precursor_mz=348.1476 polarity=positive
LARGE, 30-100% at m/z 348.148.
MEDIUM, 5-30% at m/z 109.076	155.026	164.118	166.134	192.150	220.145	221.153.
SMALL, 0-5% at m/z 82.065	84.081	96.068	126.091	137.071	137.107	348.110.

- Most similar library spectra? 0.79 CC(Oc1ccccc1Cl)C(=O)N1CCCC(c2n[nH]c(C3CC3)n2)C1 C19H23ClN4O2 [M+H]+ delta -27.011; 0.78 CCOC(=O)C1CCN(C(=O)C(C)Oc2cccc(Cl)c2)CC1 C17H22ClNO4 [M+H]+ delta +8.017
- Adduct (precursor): [M+H]+
- Exact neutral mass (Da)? 347.1401
- What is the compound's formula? C18H22ClN3O2
- Major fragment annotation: 220.145 C12H18N3O+; 166.134 C9H16N3+; 164.118 C9H14N3+
- Which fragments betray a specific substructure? 84.081 = tetrahydropyridinium (piperidine type)
- Structure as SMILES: C(=O)(C(C)Oc1ccccc1Cl)N1CCC(c2ccnn2C)CC1
- Instrument: Orbitrap ID-X
- CE: 20% (normalized)
